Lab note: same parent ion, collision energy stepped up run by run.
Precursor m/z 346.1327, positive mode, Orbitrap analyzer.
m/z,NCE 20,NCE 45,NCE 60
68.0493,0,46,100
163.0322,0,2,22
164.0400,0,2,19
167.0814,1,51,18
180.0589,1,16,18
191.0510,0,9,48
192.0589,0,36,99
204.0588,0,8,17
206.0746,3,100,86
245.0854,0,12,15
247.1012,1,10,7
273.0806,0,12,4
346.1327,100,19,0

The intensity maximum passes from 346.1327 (C16H20N5O2S+) at low energy to 68.0493 (C4H6N+) at high energy.
Ionized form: [M+H]+
Fragmentation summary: 273.0806 C13H13N4OS+; 247.1012 C12H15N4S+; 245.0854 C12H13N4S+; 206.0746 C10H12N3S+; 204.0588 C10H10N3S+; 192.0589 C9H10N3S+; 191.0510 C9H9N3S+; 180.0589 C8H10N3S+
From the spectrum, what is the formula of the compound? C16H19N5O2S
Annotated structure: CCc1cc2c(N3CCN4C(=O)N(CC)C(=O)C4C3)ncnc2s1
